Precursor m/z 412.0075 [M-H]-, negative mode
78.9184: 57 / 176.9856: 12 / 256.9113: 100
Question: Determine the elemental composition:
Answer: C16H17BrClN3O3
Question: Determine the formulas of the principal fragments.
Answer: 256.9113 C8H3BrClN2O-, 176.9856 C8H2ClN2O-, 78.9184 Br-
Question: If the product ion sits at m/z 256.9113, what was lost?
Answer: C8H13NO2
Question: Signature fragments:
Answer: 78.9184 = bromide
Question: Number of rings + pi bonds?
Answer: 9
Question: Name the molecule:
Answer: Halofuginone
Question: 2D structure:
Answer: O=C(CC1NCCCC1O)Cn1cnc2cc(Br)c(Cl)cc2c1=O
Question: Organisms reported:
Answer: Hydrangea febrifuga
Question: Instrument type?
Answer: Orbitrap ID-X
Question: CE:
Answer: NCE 60
